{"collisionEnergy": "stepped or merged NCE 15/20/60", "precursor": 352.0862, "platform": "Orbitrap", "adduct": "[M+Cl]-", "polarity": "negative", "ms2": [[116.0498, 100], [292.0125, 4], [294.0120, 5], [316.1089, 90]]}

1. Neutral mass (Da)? 317.1164
2. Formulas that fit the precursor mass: C12H20F4NO2P (+0.1 ppm), C10H17FN7O2P (+0.8 ppm), C19H15N3O2 (+1.2 ppm), C14H18F3N3S (-1.7 ppm), C8H18ClF2N7O2 (-3.3 ppm); 27 CHNOPSFCl formulas within 5 ppm
3. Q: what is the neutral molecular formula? C19H15N3O2
4. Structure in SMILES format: c1cccc2c(C(=O)NCc3ccc(-c4ccoc4)nc3)c[nH]c12
